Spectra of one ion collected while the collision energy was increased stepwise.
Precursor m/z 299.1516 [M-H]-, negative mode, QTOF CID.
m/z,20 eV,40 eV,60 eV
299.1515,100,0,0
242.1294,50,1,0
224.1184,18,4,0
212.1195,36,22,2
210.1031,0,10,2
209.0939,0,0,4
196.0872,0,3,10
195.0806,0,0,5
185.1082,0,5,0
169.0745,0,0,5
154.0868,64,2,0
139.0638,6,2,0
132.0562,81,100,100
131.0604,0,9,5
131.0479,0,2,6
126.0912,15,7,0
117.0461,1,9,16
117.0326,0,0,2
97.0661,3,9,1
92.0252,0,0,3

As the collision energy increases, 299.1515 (C16H19N4O2-) gives way to 132.0562 (C7H6N3-) as the dominant ion.
1. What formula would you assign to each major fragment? 242.1294 C14H16N3O-; 224.1184 C14H14N3-; 212.1195 C13H14N3-; 210.1031 C13H12N3-; 196.0872 C12H10N3-; 154.0868 C8H12NO2-; 132.0562 C7H6N3-; 126.0912 C7H12NO-
2. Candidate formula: C16H20N4O2
3. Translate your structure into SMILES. CNC(=O)C12CCOCC1CN(c1cc(C)ncc1C#N)C2
